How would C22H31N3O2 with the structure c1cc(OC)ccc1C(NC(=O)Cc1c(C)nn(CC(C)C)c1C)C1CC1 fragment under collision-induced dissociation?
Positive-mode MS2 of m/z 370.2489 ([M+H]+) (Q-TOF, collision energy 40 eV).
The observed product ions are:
<91.0545, 10.6>
<105.0700, 4.8>
<107.0495, 6.6>
<109.0764, 15.7>
<119.0497, 7.7>
<121.0651, 6.5>
<128.0622, 2.2>
<129.0705, 7.9>
<131.0496, 2.1>
<131.0862, 4.1>
<133.0655, 3.7>
<137.0713, 4.3>
<146.0734, 16.0>
<154.0985, 15.3>
<161.0966, 100.0>
<165.1391, 5.3>
<210.1613, 15.3>
<314.1877, 12.4>
<370.2513, 15.4>
